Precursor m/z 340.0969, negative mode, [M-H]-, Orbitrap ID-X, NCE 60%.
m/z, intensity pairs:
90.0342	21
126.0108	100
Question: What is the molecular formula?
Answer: C17H16ClN5O
Question: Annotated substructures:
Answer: urea, benzene ring, pyridine, pyrazole, aryl chloride
Question: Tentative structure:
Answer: Cn1nc(-c2ccccn2)cc1CNC(=O)Nc1ccccc1Cl
